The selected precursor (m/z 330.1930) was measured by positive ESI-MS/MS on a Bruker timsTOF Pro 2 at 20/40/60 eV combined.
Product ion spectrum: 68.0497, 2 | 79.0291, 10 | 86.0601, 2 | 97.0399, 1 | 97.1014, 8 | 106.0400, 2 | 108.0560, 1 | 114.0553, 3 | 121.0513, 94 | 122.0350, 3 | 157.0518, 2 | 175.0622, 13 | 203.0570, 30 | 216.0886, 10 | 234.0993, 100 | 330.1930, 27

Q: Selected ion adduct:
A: [M+H]+
Q: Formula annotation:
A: C17H23N5O2
Q: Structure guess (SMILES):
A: CC1CCCCC1N(C)C(=O)CCc1nc(-c2ncccn2)no1
